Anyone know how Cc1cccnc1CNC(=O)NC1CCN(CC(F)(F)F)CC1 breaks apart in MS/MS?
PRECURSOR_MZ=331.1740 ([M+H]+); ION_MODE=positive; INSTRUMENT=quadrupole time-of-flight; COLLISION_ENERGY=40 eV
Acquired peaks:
strong (>30%): 106.066 149.072 [C8H9N2O+]
medium (5-30%): 123.092 166.085 [C7H11F3N+]
weak (<5%): 77.039 79.055
Ion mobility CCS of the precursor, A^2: 179.4
